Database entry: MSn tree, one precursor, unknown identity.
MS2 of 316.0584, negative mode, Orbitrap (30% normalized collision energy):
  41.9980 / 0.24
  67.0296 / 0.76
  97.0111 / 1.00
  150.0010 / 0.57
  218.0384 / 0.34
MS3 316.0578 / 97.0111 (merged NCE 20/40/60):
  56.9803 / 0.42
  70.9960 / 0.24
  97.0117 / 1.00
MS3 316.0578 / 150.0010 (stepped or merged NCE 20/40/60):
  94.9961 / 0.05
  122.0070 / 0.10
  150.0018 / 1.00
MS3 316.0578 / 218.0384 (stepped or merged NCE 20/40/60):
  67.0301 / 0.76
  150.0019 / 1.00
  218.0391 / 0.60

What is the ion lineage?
C15H14N3OS2-, minus C10H9N3OS gives C5H5S-
C15H14N3OS2-, minus C8H10N2S gives C7H4NOS-
C15H14N3OS2-, minus C5H6S gives C10H8N3OS-
ADDUCT: [M-H]-
FORMULA: C15H15N3OS2
SMILES: Cc1csc(C(=O)NCC(c2ccsc2)n2cccn2)c1
